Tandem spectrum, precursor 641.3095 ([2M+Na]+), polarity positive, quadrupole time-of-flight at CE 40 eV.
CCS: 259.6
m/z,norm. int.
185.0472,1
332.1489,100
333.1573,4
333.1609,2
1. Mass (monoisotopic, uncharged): 309.1590
2. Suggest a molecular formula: C17H19N5O
3. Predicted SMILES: CCN(C)c1ccccc1CNC(=O)c1nccn2ccnc12
